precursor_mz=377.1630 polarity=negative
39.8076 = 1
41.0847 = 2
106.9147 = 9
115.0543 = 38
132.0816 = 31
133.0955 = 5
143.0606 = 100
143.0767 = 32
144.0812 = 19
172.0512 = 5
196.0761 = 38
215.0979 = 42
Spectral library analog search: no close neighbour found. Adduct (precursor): [M+HCOO]-. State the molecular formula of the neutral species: C20H20N4O. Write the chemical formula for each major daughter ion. 144.0812 C10H10N-; 143.0606 C9H7N2-; 132.0816 C9H10N-; 115.0543 C9H7-. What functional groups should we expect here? urea, benzene ring, imidazole. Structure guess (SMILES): O=C(NCc1ccc(-n2ccnc2)cc1)NC1Cc2ccccc2C1. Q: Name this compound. 3-(2,3-dihydro-1H-inden-2-yl)-1-{[4-(1H-imidazol-1-yl)phenyl]methyl}urea. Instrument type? Bruker timsTOF Pro 2. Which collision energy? 40 eV. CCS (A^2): 213.8.
